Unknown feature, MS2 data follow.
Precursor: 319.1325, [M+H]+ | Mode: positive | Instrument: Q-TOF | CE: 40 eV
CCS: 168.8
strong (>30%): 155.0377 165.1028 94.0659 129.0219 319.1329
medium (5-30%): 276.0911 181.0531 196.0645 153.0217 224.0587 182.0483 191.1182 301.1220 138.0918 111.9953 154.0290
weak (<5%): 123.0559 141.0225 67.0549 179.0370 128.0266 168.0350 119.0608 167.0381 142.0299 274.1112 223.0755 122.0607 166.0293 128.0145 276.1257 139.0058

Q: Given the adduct [M+H]+, what is the neutral mass? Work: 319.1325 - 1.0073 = 318.1252 Da.
Searched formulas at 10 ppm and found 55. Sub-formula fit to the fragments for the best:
C16H19ClN4O +1.5 ppm, 100%
C15H19N4O2P +2.1 ppm, 100%
C14H15FN6O2 +3.7 ppm, 99%
The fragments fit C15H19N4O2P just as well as C16H19ClN4O, but the true formula is C16H19ClN4O (+1.5 ppm, RDBE 9).
Proposed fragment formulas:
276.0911 C14H15ClN3O+, loss of C2H5N
196.0645 C9H11ClN3+, loss of C7H9NO
181.0531 C9H10ClN2+, loss of C7H10N2O
165.1028 C9H13N2O+, loss of C7H7ClN2
155.0377 C7H8ClN2+, loss of C9H12N2O
129.0219 C5H6ClN2+, loss of C11H14N2O
94.0659 C6H8N+, loss of C10H12ClN3O
Parts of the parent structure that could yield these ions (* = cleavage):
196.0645 *N1CCN(c2ccc(Cl)cn2)CC1
181.0531 *CCN(CC*)c1ccc(Cl)cn1
129.0219 *N(*)c1ccc(Cl)cn1
94.0659 *C1(C#N)CCCC1
This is 1-[4-(5-chloropyridin-2-yl)piperazine-1-carbonyl]cyclopentane-1-carbonitrile (C16H19ClN4O): N#CC1(C(=O)N2CCN(c3ccc(Cl)cn3)CC2)CCCC1
